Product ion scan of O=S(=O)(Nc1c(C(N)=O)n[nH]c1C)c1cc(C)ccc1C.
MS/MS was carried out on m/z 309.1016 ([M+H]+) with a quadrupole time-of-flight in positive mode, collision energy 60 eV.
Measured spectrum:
- 70.0526/14
- 77.0388/43
- 79.0545/28
- 91.0543/22
- 92.0622/4
- 96.0558/93
- 103.0546/20
- 105.0700/69
- 123.0433/100
- 130.0665/4
- 133.0645/8
- 140.0690/12
